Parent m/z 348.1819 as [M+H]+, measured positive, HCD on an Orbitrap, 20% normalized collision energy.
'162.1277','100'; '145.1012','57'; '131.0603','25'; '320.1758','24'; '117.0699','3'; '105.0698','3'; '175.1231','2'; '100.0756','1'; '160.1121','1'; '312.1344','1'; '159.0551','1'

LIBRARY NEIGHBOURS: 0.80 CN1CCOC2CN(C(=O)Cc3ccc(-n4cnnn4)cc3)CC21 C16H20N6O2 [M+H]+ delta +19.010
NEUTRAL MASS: 347.1746
FORMULA: C20H21N5O
FRAGMENTS: 162.1277 C11H16N+, 145.1012 C11H13+, 117.0699 C9H9+
GROUPS: amide; benzene ring
SMILES: CCC1c2ccccc2CCN1C(=O)Cc1ccc(-n2cnnn2)cc1
